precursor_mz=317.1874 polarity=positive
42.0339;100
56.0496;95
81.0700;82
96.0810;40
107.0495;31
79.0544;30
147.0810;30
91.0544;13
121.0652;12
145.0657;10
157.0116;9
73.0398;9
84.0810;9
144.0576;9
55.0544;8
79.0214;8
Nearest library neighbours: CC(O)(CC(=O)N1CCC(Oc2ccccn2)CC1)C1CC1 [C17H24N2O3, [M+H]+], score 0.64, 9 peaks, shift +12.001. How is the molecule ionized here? [M+H]+. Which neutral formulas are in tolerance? C15H25FN2O4 (+0.9 ppm), C11H24N8OS (+2.4 ppm), C12H26F2N2O5 (-2.7 ppm), C18H24N2O3 (+4.5 ppm); 12 CHNOPSFCl formulas within 5 ppm. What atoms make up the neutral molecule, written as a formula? C18H24N2O3. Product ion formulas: 107.0495 C7H7O+; 96.0810 C6H10N+; 81.0700 C6H9+; 56.0496 C3H6N+; 42.0339 C2H4N+. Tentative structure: O=C(NC1CCC(O)CC1)N1CC=C(c2ccc(O)cc2)CC1. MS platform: Orbitrap ID-X. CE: NCE 60%.
